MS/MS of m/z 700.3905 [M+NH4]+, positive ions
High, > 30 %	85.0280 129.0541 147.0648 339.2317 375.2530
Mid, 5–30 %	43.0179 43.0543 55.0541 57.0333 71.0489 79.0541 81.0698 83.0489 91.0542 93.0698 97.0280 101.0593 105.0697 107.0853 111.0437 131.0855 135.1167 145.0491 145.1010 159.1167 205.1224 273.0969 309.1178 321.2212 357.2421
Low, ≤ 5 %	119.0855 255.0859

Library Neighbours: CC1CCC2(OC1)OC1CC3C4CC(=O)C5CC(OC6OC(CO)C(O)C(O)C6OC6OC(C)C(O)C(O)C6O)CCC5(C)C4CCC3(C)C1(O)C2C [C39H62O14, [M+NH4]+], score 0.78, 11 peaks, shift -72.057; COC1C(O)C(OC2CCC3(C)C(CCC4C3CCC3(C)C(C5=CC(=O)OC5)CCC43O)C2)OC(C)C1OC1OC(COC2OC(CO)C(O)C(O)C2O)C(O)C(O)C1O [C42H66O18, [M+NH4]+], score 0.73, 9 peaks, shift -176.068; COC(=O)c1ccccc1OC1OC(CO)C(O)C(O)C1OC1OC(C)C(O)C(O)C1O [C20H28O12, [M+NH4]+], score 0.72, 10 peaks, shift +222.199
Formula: C35H54O13
Fragments: 375.2530 C23H35O4+; 339.2317 C23H31O2+; 147.0648 C6H11O4+
Groups: lactone, alcohol, glycoside, steroid-type tetracycle
Smiles: C1(O)C(CO)OC(OC2C(OC3CCC4(C)C(CCC5C4CCC4(C)C(C6=CC(=O)OC6)CCC54O)C3)OC(C)C(O)C2O)C(O)C1O
Instrument: Orbitrap ID-X, MSn scans merged into one pseudo-MS2
Collision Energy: NCE 15/20/40/60 merged
